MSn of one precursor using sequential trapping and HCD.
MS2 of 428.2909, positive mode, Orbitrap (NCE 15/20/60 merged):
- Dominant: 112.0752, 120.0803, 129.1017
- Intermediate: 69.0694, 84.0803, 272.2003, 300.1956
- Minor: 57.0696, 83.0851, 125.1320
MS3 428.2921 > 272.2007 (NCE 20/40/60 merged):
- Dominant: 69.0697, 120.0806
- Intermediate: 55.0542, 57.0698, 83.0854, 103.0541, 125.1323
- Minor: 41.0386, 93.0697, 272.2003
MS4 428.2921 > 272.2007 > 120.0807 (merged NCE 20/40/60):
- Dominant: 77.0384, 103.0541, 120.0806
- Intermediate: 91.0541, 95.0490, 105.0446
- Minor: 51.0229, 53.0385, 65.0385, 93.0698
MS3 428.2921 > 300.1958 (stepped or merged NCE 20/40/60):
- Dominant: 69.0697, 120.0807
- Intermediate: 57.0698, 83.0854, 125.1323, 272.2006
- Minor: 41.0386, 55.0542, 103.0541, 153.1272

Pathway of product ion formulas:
C25H38N3O3+ -(C7H12N2O2)-> C18H26NO+ -(C10H16O)-> C8H10N+
C25H38N3O3+ -(C6H12N2O)-> C19H26NO2+
Q: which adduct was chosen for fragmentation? [M+H]+. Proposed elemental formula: C25H37N3O3. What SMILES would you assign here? CC(C)C1CCC(C(=O)NC(Cc2ccccc2)C(=O)N2CCC(C(N)=O)CC2)CC1.
